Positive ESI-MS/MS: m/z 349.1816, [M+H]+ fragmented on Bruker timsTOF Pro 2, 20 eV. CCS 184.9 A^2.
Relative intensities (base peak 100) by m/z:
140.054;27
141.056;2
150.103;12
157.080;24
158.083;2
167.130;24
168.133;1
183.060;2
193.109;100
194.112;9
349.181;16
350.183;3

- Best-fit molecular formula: C16H24N6OS
- Structure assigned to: 3-{2-ethyl-5H,6H,7H,8H-[1,2,4]triazolo[1,5-a]pyridin-8-yl}-1-[1-(5-methyl-1,3-thiazol-2-yl)propyl]urea
- Proposed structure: CCc1nc2n(n1)CCCC2NC(=O)NC(CC)c1ncc(C)s1
